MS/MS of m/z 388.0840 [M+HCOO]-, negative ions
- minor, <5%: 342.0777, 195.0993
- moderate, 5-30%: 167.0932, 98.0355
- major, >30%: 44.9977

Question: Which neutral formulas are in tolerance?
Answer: C22H9N5 (0.0 ppm), C15H19Cl2N3O2 (+1.1 ppm), C19H10FN5O (-3.3 ppm); 42 CHNOPSFCl formulas within 5 ppm
Question: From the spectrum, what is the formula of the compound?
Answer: C15H19Cl2N3O2
Question: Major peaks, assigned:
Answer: 342.0777 C15H18Cl2N3O2-
Question: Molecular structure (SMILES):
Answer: N(Cc1cccc(Cl)c1Cl)C(=O)NC(C)CN1CCCC1=O
Question: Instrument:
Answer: Orbitrap ID-X
Question: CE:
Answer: NCE 20
